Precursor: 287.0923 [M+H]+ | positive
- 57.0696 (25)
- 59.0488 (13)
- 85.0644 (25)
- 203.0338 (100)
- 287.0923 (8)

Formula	C16H14O5
Precursor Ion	C16H15O5+
Fragments	203.0338 C11H7O4+, 85.0644 C5H9O+, 57.0696 C4H9+
Diagnostic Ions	57.0696 = butyl cation
Class	Phenylpropanoids and polyketides / Coumarins and derivatives
Smiles	CC1(C)OC1COc1c2ccoc2cc2oc(=O)ccc12
Name	(+)-Oxypeucedanin
Instrument	Orbitrap ID-X
Collision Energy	NCE 30
